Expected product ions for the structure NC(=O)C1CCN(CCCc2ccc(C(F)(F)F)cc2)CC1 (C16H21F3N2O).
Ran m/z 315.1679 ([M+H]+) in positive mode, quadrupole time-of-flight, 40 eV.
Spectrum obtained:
159.042:100 298.142:94 98.097:50 315.168:36 270.146:36 112.076:33 126.092:26 84.081:15 94.065:14 167.067:13 268.130:9 108.081:9 280.132:9 96.081:9 111.104:7 70.065:5
CCS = 171.7
